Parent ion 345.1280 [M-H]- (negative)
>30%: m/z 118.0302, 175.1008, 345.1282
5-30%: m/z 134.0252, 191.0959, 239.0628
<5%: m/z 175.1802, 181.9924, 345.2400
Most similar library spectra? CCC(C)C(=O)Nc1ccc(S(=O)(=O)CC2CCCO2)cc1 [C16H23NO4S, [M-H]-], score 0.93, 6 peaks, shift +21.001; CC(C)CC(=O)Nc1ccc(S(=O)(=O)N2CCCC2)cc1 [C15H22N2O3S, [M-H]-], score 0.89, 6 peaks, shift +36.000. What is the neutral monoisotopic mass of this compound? 346.1351. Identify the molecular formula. C18H22N2O3S. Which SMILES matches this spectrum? CN(c1ccccc1)S(=O)(=O)c1ccc(NC(=O)C(C)(C)C)cc1. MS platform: Bruker timsTOF Pro 2. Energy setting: stepped 20/40/60 eV. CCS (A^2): 186.3.
